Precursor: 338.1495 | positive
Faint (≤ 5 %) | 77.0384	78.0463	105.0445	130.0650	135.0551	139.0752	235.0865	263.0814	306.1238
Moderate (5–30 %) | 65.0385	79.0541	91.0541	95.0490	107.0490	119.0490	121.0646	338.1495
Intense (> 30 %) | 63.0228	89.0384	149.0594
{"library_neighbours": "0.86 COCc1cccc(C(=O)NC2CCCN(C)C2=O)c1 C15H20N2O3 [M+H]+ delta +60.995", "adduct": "[M+H]+", "neutral_mass": "337.1426", "formula": "C19H19N3O3", "fragments": "306.1238 C18H16N3O2+; 149.0594 C9H9O2+; 121.0646 C8H9O+; 119.0490 C8H7O+; 107.0490 C7H7O+; 91.0541 C7H7+; 89.0384 C7H5+; 79.0541 C6H7+", "smiles": "COCc1cccc(C(=O)N(C)Cc2nc(=O)c3ccccc3[nH]2)c1", "instrument": "Orbitrap ID-X, MSn scans merged into one pseudo-MS2", "collision_energy": "stepped or merged NCE 20/30/40/60"}
